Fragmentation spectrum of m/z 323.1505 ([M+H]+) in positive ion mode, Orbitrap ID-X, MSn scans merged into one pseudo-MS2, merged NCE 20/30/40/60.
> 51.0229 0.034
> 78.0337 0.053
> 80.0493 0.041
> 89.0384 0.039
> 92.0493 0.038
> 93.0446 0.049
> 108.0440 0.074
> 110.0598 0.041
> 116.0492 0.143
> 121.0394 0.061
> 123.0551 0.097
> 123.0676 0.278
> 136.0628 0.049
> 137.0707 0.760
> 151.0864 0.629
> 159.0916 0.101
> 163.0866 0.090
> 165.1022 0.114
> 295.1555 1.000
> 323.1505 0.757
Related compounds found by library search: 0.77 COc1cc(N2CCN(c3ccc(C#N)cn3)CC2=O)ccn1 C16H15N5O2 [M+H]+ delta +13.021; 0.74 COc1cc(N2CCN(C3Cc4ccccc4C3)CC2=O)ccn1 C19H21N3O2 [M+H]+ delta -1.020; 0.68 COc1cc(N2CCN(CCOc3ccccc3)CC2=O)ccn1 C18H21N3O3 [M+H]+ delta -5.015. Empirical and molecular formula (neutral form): C18H18N4O2. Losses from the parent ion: CO (carbon monoxide) to 295.1555. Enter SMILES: COc1cc(N2CCN(Cc3cccc(C#N)c3)CC2=O)ccn1.
